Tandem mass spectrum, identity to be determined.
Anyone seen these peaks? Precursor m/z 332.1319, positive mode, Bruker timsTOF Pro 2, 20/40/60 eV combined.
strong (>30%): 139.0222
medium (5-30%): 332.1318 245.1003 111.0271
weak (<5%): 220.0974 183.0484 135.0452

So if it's [M+H]+, the molecule itself is 332.1319 - 1.0073 = 331.1246 Da.
Formula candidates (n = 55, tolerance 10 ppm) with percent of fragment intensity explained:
C11H21N7OS2 -0.8 ppm, 91%
C18H21NO3S +1.2 ppm, 100%
C12H22N5O2PS +4.4 ppm, 100%
C11H18FN7O2S +5.9 ppm, 100%
Tie-break: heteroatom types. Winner C18H21NO3S (+1.2 ppm, RDBE 9); runner-up C12H22N5O2PS needs more element kinds.
Sub-formulas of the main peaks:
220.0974 C12H14NO3+, loss of C6H8S
139.0222 C7H7OS+, loss of C11H15NO2
111.0271 C6H7S+, loss of C12H15NO3
Rough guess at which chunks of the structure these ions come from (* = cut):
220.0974 *C(=O)N1CCOC(c2cccc(OC)c2)C1
139.0222 *C(=O)c1csc(C)c1C
111.0271 *c1csc(C)c1C
Best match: 4-(4,5-dimethylthiophene-3-carbonyl)-2-(3-methoxyphenyl)morpholine (C18H21NO3S), SMILES COc1cccc(C2CN(C(=O)c3csc(C)c3C)CCO2)c1
